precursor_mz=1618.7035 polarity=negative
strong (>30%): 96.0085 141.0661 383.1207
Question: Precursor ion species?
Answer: [M-H]-
Question: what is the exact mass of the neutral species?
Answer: 1619.7104
Question: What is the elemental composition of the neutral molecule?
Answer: C72H101N17O26
Question: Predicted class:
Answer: Organic acids and derivatives > Peptidomimetics > Depsipeptides
Question: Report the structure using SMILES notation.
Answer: CCCCCCCCCC(=O)NC(Cc1c[nH]c2ccccc12)C(=O)NC(CC(N)=O)C(=O)NC(CC(=O)O)C(=O)NC1C(=O)NCC(=O)NC(CCCN)C(=O)NC(CC(=O)O)C(=O)NC(C)C(=O)NC(CC(=O)O)C(=O)NCC(=O)NC(CO)C(=O)NC(C(C)CC(=O)O)C(=O)NC(CC(=O)c2ccccc2N)C(=O)OC1C
Question: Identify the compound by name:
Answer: Daptomycin
Question: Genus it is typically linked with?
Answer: Streptomyces
Question: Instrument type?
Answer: Orbitrap ID-X
Question: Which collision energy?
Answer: merged NCE 20/30/60
